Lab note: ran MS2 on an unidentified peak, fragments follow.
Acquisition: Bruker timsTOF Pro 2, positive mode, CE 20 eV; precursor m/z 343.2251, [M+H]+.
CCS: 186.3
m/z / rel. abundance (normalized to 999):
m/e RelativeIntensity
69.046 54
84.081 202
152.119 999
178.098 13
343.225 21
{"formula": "C18H26N6O", "smiles": "O=C(NCc1ccn(C2CCCC2)n1)N1CCCCC1c1ncc[nH]1"}
